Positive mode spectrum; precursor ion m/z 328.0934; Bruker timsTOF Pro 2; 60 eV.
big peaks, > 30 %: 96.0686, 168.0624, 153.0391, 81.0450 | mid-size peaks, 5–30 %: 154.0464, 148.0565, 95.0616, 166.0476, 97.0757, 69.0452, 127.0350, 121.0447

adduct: [M+H]+
formula: C14H15F2N3O2S
smiles: CCn1cc(S(=O)(=O)N2CCCc3cc(F)c(F)cc32)cn1
